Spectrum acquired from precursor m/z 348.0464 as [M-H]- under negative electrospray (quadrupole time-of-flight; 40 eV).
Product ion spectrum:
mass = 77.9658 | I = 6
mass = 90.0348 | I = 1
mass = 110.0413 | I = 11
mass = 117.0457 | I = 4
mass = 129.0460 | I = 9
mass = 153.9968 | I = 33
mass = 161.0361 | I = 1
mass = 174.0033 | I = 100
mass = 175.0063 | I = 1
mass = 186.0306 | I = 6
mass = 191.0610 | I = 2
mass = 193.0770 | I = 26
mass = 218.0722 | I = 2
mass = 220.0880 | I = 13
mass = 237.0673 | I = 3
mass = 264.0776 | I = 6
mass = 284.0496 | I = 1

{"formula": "C15H12FN3O4S", "smiles": "O=C(O)c1ccc2[nH]c(CNS(=O)(=O)c3ccccc3F)nc2c1"}
